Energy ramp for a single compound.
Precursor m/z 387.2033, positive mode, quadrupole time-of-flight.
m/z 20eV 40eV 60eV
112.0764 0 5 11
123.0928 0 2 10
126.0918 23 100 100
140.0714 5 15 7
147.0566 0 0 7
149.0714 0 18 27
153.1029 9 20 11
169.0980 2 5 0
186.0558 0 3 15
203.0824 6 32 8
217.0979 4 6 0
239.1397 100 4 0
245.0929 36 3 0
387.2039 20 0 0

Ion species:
[M+H]+
Label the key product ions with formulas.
245.0929 C13H13N2O3+, 203.0824 C11H11N2O2+, 186.0558 C11H8NO2+, 153.1029 C8H13N2O+, 149.0714 C8H9N2O+, 140.0714 C7H10NO2+, 126.0918 C7H12NO+, 123.0928 C7H11N2+
Molecular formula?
C20H26N4O4
Best-matching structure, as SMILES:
COc1ccc(-c2noc(CCCC(=O)N3CCN(C)C(=O)C3(C)C)n2)cc1
